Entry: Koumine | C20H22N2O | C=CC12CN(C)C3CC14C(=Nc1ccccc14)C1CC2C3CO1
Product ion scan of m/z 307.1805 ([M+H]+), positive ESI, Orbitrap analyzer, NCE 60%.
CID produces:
DOMINANT (30-100%): m/z 307.1808 [C20H23N2O+] 70.0649 220.1122 [C16H14N+] 180.0808 [C13H10N+] 44.0494 [C2H6N+] 238.1227 [C16H16NO+] 181.0886 [C13H11N+]
INTERMEDIATE (5-30%): m/z 167.0729 [C12H9N+] 130.0650 205.0887 [C15H11N+] 194.0964 [C14H12N+] 197.0835 [C13H11NO+] 204.0809 [C15H10N+] 246.1279 [C18H16N+] 218.0966 [C16H12N+] 217.0888 [C16H11N+] 168.0808 [C12H10N+] 206.0965 [C15H12N+] 176.1070 [C11H14NO+] 231.1044 [C17H13N+]
